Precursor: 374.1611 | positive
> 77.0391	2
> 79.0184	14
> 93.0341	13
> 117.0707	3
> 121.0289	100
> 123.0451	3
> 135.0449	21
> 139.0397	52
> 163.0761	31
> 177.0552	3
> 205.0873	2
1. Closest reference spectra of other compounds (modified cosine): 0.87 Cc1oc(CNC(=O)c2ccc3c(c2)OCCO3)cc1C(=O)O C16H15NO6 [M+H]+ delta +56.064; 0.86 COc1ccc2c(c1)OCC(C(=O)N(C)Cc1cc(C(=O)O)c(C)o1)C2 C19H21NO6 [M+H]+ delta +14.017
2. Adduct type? [M+H]+
3. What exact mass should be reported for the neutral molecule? 373.1525
4. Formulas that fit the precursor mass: C13H29ClFN5S2 (+0.3 ppm), C20H23NO6 (+3.4 ppm), C15H30Cl2FN3S (+4.5 ppm), C16H27F4NS2 (+4.6 ppm), C10H25ClFN9OS (-9.9 ppm); 74 CHNOPSFCl formulas within 10 ppm
5. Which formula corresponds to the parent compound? C20H23NO6
6. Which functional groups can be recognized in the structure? carboxylic acid, amide, benzene ring, furan
7. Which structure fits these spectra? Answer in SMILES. Cc1oc(CN(C)C(=O)CCc2ccc3c(c2)OCCCO3)cc1C(=O)O
8. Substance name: 5-{[3-(3,4-dihydro-2H-1,5-benzodioxepin-7-yl)-N-methylpropanamido]methyl}-2-methylfuran-3-carboxylic acid
9. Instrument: Bruker timsTOF Pro 2
10. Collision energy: 60 eV
11. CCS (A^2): 190.4
